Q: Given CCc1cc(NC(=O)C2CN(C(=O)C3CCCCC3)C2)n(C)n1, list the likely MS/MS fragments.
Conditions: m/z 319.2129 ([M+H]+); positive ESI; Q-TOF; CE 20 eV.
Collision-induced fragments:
83.086 15
138.103 31
152.082 23
180.114 48
192.114 100
209.140 49
319.213 85
